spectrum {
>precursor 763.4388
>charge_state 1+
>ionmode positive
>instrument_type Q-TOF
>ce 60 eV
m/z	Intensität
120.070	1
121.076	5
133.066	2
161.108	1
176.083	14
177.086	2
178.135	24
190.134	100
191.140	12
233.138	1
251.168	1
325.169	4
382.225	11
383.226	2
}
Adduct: [2M+H]+
Formula: C21H27N5O2
Fragments: 190.134 C11H16N3+, 178.135 C10H16N3+, 176.083 C9H10N3O+
Groups: alcohol, tertiary amine, urea, benzene ring, pyridine, piperazine
Smiles: CN1CCN(c2ccc(CNC(=O)NC3c4ccccc4CC3O)cn2)CC1
